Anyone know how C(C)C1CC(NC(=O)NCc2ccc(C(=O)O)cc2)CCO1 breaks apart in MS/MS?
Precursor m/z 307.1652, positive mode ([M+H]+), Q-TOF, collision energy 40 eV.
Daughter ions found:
67.0551[0.10] (C5H7+)
71.0500[0.03] (C4H7O+)
77.0398[0.02] (C6H5+)
83.0862[0.09] (C6H11+)
93.0704[0.05] (C7H9+)
95.0860[0.44] (C7H11+)
107.0498[0.22] (C7H7O+)
113.0965[0.20] (C7H13O+)
130.1231[0.04] (C7H16NO+)
135.0447[1.00] (C8H7O2+)
177.0680[0.02]
195.0779[0.08] (C9H11N2O3+)
CCS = 259.3
